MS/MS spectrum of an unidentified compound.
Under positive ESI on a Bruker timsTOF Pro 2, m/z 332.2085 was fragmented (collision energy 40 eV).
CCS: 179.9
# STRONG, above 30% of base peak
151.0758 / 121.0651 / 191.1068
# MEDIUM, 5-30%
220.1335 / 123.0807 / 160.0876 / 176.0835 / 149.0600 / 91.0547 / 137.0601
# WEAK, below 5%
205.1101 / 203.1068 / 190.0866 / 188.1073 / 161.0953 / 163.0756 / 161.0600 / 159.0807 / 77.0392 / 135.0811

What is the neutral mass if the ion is [M+H]+? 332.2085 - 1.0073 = 331.2012 Da.
Within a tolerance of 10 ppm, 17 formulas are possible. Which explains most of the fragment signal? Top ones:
C17H25N5O2 +1.2 ppm, 100%
C14H26FN5O3 -2.2 ppm, 69%
C12H26ClN9 +3.8 ppm, 96%
Result: C17H25N5O2 explains the most MS/MS signal at +1.2 ppm, RDBE 8.
The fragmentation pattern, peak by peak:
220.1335 C13H18NO2+, loss of C4H8N4
191.1068 C12H15O2+, loss of C5H11N5
151.0758 C9H11O2+, loss of C8H15N5
123.0807 C8H11O+, loss of C9H15N5O
121.0651 C8H9O+, loss of C9H17N5O
These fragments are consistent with 5-{[2-(2,5-dimethoxyphenyl)pyrrolidin-1-yl]methyl}-1-propyl-1H-1,2,3,4-tetrazole, C17H25N5O2 (CCCn1nnnc1CN1CCCC1c1cc(OC)ccc1OC).
